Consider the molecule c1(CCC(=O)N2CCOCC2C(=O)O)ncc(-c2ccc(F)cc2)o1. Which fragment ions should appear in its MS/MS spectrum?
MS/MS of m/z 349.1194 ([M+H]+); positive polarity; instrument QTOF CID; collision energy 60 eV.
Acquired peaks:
strong, > 30 %	121.045
medium, 5–30 %	101.039; 123.025; 176.052 [C10H7FNO+]
weak, ≤ 5 %	115.055; 135.061
